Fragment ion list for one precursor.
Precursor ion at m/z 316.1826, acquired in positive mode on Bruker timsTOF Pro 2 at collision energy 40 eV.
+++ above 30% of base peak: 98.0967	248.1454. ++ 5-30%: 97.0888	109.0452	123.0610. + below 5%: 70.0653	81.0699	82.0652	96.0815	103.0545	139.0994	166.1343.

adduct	[M+H]+
formula	C18H22FN3O
smiles	O=C(CCc1ccccc1F)N1CCCCC1Cn1cccn1
